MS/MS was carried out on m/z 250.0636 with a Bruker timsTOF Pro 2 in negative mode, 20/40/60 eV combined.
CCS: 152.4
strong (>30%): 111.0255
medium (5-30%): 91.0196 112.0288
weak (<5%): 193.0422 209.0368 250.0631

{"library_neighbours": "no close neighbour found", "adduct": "[M-H]-", "formula": "C11H10FN3O3", "fragments": "111.0255 C6H4FO-", "groups": "amide, benzene ring, aryl fluoride", "smiles": "Cc1nonc1NC(=O)COc1ccc(F)cc1"}
